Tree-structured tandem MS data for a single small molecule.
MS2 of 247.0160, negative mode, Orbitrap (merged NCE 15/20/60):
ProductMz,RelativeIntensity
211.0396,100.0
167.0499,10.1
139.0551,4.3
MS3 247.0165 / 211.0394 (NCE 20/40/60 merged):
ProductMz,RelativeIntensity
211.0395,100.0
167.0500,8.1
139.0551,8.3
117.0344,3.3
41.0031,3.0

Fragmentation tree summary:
C13H8ClO3-, minus ClH gives C13H7O3-
{"adduct": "[M+Cl]-", "formula": "C13H8O3", "class": "Phenylpropanoids and polyketides / Coumarins and derivatives", "np_class": "Shikimates and Phenylpropanoids; Coumarins", "smiles": "O=c1oc2cc(O)ccc2c2ccccc12", "name": "urolithin B", "main_genus": "Punica"}
